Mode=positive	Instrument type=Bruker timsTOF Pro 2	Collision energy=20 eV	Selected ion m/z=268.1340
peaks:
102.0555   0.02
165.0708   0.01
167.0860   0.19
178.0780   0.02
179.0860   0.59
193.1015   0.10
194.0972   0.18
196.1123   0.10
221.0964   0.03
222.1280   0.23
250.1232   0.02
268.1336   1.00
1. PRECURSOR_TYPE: [M+H]+
2. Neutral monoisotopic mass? 267.1259
3. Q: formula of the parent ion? C17H18NO2+
4. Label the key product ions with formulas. 222.1280 C16H16N+, 196.1123 C14H14N+, 194.0972 C14H12N+, 179.0860 C14H11+, 167.0860 C13H11+
5. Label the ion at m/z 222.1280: C16H16N+
6. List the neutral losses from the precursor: C3H6O2 (C3H6O2 (methyl acetate or propionic acid)) to 194.0972
7. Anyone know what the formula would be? C17H17NO2
8. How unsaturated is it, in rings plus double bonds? 10
9. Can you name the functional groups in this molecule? amide; alcohol; benzene ring
10. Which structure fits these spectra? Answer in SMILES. CC(O)C(=O)N1Cc2ccccc2-c2ccccc2C1
